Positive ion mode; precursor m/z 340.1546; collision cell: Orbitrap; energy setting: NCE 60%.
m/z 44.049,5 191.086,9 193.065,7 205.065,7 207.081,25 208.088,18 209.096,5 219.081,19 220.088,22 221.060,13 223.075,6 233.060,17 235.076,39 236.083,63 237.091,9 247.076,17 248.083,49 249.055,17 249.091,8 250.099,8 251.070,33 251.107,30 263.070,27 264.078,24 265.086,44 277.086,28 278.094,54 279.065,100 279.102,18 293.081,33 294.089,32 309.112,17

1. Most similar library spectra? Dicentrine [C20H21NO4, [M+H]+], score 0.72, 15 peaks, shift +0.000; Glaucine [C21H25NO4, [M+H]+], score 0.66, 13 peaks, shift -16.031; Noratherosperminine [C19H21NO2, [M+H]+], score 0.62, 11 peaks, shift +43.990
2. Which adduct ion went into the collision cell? [M+H]+
3. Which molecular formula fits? C20H21NO4
4. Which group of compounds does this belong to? Alkaloids and derivatives / Aporphines
5. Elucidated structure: COc1ccc2c(c1OC)CC1c3c(cc4c(c3-2)OCO4)CCN1C
6. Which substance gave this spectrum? Crebanine
7. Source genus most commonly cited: Stephania
